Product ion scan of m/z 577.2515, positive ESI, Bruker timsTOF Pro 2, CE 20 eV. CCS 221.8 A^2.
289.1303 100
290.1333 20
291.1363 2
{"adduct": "[2M+H]+", "formula": "C14H16N4O3"}
